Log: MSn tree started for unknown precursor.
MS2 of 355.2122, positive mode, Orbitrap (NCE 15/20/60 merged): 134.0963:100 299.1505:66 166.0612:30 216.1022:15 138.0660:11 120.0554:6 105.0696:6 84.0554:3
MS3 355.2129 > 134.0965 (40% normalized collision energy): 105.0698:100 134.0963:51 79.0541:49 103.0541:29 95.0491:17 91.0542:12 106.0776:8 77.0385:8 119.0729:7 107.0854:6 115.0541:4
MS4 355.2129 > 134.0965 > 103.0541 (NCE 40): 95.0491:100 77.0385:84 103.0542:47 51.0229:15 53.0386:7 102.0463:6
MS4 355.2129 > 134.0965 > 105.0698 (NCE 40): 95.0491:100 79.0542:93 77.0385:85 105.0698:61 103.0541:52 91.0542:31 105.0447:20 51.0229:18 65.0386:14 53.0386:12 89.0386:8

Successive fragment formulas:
C20H27N4O2+ -(C11H15N3O2)-> C9H12N+ -(CH5N)-> C8H7+
C20H27N4O2+ -(C11H15N3O2)-> C9H12N+ -(CH3N)-> C8H9+
1. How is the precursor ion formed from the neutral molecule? [M+H]+
2. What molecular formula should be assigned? C20H26N4O2
3. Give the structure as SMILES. Cc1cccc(N2CC(C(=O)Nc3ccnn3C(C)(C)C)CC2=O)c1C
